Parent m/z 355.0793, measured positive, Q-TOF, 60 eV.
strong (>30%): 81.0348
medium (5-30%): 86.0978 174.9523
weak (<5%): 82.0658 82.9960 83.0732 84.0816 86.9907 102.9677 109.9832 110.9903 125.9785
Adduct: [M+H]+
Neutral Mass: 354.0708
Precursor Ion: C15H19N2O4S2+
Fragments: 174.9523 C5H3O3S2+; 86.0978 C5H12N+; 84.0816 C5H10N+; 82.0658 C5H8N+; 81.0348 C5H5O+
Diagnostic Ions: 84.0816 = tetrahydropyridinium (piperidine type)
Formula: C15H18N2O4S2
Rdbe: 8
Groups: amide; sulfonamide; piperidine; furan; thiophene
Smiles: O=C(NCc1ccoc1)c1sccc1S(=O)(=O)N1CCCCC1
